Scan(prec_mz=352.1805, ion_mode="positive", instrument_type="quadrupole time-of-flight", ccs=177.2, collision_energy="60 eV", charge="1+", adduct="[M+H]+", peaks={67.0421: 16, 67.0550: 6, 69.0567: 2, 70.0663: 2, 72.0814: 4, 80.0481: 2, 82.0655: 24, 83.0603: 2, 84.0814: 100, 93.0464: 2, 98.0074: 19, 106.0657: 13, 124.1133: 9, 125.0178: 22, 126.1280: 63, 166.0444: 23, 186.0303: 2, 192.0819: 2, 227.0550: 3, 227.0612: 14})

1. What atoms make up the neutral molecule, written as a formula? C16H25N5O2S
2. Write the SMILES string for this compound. c1(C)nsc(N2CC3OC(=O)N(C4CCN(C(C)C)CC4)C3C2)n1
